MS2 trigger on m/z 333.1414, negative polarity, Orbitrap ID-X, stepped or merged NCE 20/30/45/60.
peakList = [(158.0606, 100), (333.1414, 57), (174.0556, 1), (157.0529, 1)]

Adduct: [M-H]-
Formula: C18H20F2N2O2
Smiles: Cc1c(C(=O)NC2CCC(C(F)F)CC2)[nH]c(=O)c2ccccc12
